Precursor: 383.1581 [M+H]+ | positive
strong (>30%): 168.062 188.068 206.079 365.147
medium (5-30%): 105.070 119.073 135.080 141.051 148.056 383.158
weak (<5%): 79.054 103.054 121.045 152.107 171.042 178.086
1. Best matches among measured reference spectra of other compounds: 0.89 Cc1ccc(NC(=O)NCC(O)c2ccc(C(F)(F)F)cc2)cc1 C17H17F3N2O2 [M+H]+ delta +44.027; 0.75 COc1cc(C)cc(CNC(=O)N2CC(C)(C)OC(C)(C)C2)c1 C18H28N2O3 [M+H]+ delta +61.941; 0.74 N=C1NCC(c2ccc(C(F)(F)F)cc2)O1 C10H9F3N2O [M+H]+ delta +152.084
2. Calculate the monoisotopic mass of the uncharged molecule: 382.1504
3. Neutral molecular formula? C19H21F3N2O3
4. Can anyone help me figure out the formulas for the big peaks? 365.147 C19H20F3N2O2+; 206.079 C9H11F3NO+; 188.068 C9H9F3N+
5. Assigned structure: c1cc(OC)ccc1CCNC(=O)NCC(O)c1ccc(C(F)(F)F)cc1
6. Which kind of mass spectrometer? Orbitrap ID-X
7. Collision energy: stepped or merged NCE 15/20/60
